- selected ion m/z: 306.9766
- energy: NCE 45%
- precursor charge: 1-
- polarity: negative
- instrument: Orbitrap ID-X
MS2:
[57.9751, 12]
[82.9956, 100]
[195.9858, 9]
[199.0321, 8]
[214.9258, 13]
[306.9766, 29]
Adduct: [M-H]-
Formula: C13H9ClN2OS2
Groups: amide; benzene ring; thiophene; thiazole; aryl chloride
Smiles: Cc1cc2sc(NC(=O)c3cccs3)nc2cc1Cl
Name: N-(5-chloro-6-methyl-1,3-benzothiazol-2-yl)thiophene-2-carboxamide
